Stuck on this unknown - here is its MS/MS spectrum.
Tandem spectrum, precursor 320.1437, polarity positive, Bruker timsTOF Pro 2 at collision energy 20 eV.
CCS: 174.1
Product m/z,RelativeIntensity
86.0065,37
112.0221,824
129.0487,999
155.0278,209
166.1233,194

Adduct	[M+H]+
Formula	C16H21N3O2S
Groups	urea, benzene ring, thiazole
Smiles	Cc1cccc(OCC(C)NC(=O)NC(C)c2nccs2)c1
